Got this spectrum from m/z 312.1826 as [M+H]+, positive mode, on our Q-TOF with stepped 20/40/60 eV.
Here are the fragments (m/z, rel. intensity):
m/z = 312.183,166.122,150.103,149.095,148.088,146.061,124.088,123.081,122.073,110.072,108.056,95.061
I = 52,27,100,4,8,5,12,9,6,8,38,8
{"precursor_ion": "C17H22N5O+", "formula": "C17H21N5O", "smiles": "COc1cc(CNC2CCN(c3cnn(C)c3)C2)ccc1C#N"}
